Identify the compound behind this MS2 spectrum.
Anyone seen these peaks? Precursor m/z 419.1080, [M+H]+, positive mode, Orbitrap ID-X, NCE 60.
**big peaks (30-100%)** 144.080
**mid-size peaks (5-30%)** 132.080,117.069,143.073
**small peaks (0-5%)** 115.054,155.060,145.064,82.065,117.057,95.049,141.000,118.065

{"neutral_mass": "418.1021", "precursor_ion": "C20H23N2O4S2+", "fragments": "144.080 C10H10N+, 143.073 C10H9N+, 132.080 C9H10N+", "formula": "C20H22N2O4S2", "rdbe": "11", "groups": "sulfone, secondary amine, benzene ring, indole", "smiles": "O=S1(=O)CC(NCCc2c[nH]c3ccccc23)C(S(=O)(=O)c2ccccc2)C1"}
